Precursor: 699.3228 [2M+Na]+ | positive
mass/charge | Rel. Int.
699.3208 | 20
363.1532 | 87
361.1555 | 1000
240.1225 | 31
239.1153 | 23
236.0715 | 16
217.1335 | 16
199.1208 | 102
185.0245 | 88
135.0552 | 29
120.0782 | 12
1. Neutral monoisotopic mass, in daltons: 338.1664
2. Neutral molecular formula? C17H26N2O3S
3. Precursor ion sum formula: C34H52N4NaO6S2+
4. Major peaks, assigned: 361.1555 C17H26N2NaO3S+; 199.1208 C11H16N2Na+; 185.0245 C6H10NaO3S+
5. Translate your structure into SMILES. O=S(=O)(CC(=O)n1ccccc1=NC1CCCCC1)CC(C)C
6. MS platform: Bruker timsTOF Pro 2
7. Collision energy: 20/40/60 eV combined
8. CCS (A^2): 268.1
